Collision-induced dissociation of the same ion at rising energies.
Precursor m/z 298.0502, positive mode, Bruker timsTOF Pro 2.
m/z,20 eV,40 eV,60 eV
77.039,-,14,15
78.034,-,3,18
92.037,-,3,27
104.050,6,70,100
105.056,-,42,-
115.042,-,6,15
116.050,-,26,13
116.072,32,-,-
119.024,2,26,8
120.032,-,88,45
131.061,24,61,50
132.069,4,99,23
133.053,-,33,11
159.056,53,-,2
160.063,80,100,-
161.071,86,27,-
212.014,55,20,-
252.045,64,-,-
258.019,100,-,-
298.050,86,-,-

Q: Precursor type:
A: [M+H]+
Q: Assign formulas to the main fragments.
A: 258.019 C8H8N3O5S+, 252.045 C10H10N3O3S+, 212.014 C7H6N3O3S+, 161.071 C9H9N2O+, 160.063 C9H8N2O+, 159.056 C9H7N2O+, 132.069 C8H8N2+, 131.061 C8H7N2+
Q: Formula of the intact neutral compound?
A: C11H11N3O5S
Q: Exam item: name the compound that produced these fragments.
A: 2-{3-cyclopropyl-[1,2]oxazolo[5,4-b]pyridine-5-sulfonamido}acetic acid
Q: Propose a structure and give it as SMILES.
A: O=C(O)CNS(=O)(=O)c1cnc2onc(C3CC3)c2c1
